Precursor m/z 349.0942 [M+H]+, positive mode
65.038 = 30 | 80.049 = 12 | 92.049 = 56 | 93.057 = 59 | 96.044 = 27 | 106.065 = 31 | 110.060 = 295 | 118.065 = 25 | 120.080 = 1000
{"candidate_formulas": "C15H13FN4O5 (-0.2 ppm), C13H15F3N4O2S (+0.4 ppm), C16H17N2O5P (-1.7 ppm); 53 CHNOPSFCl formulas within 5 ppm", "formula": "C13H15F3N4O2S", "fragments": "120.080 C8H10N+, 106.065 C7H8N+, 92.049 C6H6N+", "smiles": "c1(S(=O)(=O)NCCCc2ccccn2)cc(C(F)(F)F)nn1C", "instrument": "Orbitrap ID-X", "collision_energy": "NCE 60%"}
